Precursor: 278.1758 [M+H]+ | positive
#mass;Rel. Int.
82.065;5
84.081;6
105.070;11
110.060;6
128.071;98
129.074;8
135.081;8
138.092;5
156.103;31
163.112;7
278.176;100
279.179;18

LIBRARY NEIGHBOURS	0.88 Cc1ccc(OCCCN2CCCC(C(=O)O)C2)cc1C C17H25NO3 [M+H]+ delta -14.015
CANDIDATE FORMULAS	C16H23NO3 (+2.6 ppm), C14H25F2NS (+3.4 ppm), C14H20FN5 (-6.3 ppm), C10H24N5O2P (+6.4 ppm), C9H20FN7O2 (+8.2 ppm); 9 CHNOPSFCl formulas within 10 ppm
FORMULA	C16H23NO3
FRAGMENTS	163.112 C11H15O+; 156.103 C8H14NO2+; 138.092 C8H12NO+; 135.081 C9H11O+; 128.071 C6H10NO2+; 110.060 C6H8NO+; 105.070 C8H9+; 84.081 C5H10N+
SMILES	c1cc(C)cc(OCCCN2CCC(C(=O)O)C2)c1C
NAME	1-[3-(2,5-dimethylphenoxy)propyl]pyrrolidine-3-carboxylic acid
INSTRUMENT	Bruker timsTOF Pro 2
COLLISION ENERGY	20/40/60 eV combined
CCS	167.2
